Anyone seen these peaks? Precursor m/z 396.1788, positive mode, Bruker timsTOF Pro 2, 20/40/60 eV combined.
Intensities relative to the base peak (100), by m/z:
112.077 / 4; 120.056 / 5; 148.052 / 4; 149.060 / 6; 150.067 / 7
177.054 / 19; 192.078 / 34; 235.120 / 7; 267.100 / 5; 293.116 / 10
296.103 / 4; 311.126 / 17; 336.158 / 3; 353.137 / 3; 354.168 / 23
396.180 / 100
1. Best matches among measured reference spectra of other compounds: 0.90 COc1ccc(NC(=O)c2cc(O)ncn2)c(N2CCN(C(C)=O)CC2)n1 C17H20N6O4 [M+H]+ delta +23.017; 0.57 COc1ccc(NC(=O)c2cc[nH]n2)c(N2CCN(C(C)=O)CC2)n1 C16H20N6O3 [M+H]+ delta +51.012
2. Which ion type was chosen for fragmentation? [M+H]+
3. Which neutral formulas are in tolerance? C19H21N7O3 (+2.4 ppm), C15H29N3O7S (-2.8 ppm), C16H31ClN3O4P (-6.4 ppm), C16H31Cl2N5S (+9.6 ppm); 91 CHNOPSFCl formulas within 10 ppm
4. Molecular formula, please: C19H21N7O3
5. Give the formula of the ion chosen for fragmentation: C19H22N7O3+
6. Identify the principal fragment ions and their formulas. 354.168 C17H20N7O2+, 311.126 C15H15N6O2+, 293.116 C15H13N6O+, 192.078 C9H10N3O2+, 150.067 C7H8N3O+
7. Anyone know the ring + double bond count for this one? 13
8. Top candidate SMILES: C(=O)(Nc1ccc(OC)nc1N1CCN(C(C)=O)CC1)c1ccnc2ccnn12
